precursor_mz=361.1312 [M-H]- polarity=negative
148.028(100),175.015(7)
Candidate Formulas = C12H20ClFN8O2 (+0.8 ppm), C14H24Cl2N6O (-1.1 ppm), C20H18N4O3 (+1.6 ppm), C10H19FN10O2S (-3.4 ppm), C14H29Cl2FN2OS (+6.4 ppm); 96 CHNOPSFCl formulas within 10 ppm
Formula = C20H18N4O3
Fragments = 175.015 C8H3N2O3-; 148.028 C7H4N2O2-
Groups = amide, benzene ring, pyrazole
Smiles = CCc1c(C(=O)Nc2ccc3oc(=O)[nH]c3c2)cnn1Cc1ccccc1
Instrument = Bruker timsTOF Pro 2
Collision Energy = 60 eV
Ccs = 183.1
